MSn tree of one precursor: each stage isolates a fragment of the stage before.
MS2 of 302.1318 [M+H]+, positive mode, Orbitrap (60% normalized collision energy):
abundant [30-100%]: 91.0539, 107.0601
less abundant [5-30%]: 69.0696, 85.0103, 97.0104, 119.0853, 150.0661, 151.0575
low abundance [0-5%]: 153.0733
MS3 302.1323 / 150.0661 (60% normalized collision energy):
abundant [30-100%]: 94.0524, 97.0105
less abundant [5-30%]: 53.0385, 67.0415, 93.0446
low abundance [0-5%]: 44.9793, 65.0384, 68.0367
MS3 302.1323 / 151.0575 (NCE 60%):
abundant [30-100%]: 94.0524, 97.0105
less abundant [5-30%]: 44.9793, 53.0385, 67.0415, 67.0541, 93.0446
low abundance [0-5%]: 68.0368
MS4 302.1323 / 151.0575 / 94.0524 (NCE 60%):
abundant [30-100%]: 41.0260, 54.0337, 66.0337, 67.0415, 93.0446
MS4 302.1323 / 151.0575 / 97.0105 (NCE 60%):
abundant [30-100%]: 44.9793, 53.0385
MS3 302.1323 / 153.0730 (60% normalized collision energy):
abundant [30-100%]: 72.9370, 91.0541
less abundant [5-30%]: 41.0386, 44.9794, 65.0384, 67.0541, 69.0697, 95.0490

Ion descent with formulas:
C16H20N3OS+, minus C9H12S gives C7H8N3O+
C16H20N3OS+, minus C7H9N3O gives C9H11S+, minus C4H6 gives C5H5S+
C16H20N3OS+, minus C7H7N3O gives C9H13S+
Q: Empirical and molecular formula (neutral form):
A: C16H19N3OS
Q: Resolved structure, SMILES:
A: O=C(NCCc1cncnc1)C1(c2cccs2)CCCC1
